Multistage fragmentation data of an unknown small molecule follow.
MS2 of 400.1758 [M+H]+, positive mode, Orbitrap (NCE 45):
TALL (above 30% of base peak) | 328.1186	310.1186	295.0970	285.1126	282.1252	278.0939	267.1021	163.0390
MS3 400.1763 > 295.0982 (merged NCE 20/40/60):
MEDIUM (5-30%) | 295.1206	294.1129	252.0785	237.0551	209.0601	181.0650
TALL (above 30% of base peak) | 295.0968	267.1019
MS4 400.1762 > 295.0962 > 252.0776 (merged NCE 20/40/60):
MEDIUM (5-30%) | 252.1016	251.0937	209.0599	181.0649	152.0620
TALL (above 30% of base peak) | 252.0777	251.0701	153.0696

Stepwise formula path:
C22H26NO6+ -(C4H11NO2)-> C18H15O4+ -(C2H3O)-> C16H12O3+
1. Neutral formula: C22H25NO6
2. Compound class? Hydrocarbon derivatives / Tropones
3. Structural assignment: COc1cc2c(c(OC)c1OC)-c1ccc(OC)c(=O)cc1C(NC(C)=O)CC2
4. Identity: colchicine
